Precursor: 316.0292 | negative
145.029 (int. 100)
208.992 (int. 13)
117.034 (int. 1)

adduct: [M-H]-
formula: C15H11NO5S
precursor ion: C15H10NO5S-
fragments: 208.992 C9H5O4S-; 145.029 C9H5O2-
smiles: O=c1ccc2cc(S(=O)(=O)Nc3ccccc3O)ccc2o1
instrument: Bruker timsTOF Pro 2
collision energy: 40 eV
ccs: 224.8
